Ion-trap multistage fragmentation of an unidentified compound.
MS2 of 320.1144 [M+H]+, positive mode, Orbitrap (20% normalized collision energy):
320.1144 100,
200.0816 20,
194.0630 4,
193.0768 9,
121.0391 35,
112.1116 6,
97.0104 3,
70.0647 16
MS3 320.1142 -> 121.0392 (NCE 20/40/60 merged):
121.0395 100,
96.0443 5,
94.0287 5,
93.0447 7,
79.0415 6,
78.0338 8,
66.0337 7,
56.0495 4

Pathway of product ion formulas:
C17H14N5O2+ -(C11H9N3O)-> C6H5N2O+
formula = C17H13N5O2
smiles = c1(C(=O)Nc2cccnc2)cc2c(=O)n3ccccc3nc2n1C
